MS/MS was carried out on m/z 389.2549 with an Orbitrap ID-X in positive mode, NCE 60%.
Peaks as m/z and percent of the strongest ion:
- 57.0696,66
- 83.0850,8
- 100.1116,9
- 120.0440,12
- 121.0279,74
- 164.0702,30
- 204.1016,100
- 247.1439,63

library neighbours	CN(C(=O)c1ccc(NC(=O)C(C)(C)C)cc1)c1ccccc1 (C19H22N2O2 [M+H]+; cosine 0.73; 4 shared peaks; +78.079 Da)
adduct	[M+H]+
candidate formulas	C21H32N4O3 (+0.5 ppm), C15H33N8O2P (+3.1 ppm), C19H37N2O4P (-3.8 ppm); 20 CHNOPSFCl formulas within 5 ppm
formula	C21H32N4O3
fragments	247.1439 C14H19N2O2+, 204.1016 C12H14NO2+, 57.0696 C4H9+
groups	amide; urea; benzene ring
smiles	CC(C)(C)C(=O)Nc1ccc(C(=O)NCCNC(=O)NC2CCCCC2)cc1
